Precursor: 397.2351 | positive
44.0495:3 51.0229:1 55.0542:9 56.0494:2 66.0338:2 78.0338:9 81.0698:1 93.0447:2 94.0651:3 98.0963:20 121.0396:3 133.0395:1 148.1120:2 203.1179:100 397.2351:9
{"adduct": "[M+H]+", "neutral_mass": "396.2274", "formula": "C21H28N6O2", "rdbe": "11", "smiles": "[nH]1nc(C(N)=O)cc1C1CCCN(C(=O)c2ccc(N3CCCCCC3)nc2)C1", "name": "3-{1-[6-(azepan-1-yl)pyridine-3-carbonyl]piperidin-3-yl}-1H-pyrazole-5-carboxamide", "instrument": "Orbitrap ID-X, MSn scans merged into one pseudo-MS2", "collision_energy": "NCE 20/30/40/60 merged"}
